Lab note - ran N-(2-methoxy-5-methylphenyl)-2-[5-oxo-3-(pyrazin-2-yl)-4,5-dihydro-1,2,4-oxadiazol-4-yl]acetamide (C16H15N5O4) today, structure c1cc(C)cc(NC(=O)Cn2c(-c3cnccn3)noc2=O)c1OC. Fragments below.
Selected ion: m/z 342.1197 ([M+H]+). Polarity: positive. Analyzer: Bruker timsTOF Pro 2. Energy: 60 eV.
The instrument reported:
BEGIN PEAKS
77.0388=9%,
79.0293=100%,
91.0549=8%,
94.0653=36%,
105.0319=4%,
106.0404=56%,
122.0605=64%,
133.0533=6%
END PEAKS
CCS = 179.2
